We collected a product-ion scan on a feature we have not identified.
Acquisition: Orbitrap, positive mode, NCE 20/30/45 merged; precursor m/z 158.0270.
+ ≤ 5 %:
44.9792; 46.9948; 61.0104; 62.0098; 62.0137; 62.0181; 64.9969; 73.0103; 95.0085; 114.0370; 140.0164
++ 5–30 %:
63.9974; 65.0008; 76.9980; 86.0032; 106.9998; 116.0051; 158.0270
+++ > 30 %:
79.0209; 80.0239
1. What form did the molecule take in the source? [M+H]+
2. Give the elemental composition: C6H7NO2S
3. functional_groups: carboxylic acid
4. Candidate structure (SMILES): Cc1nsc(C)c1C(=O)O
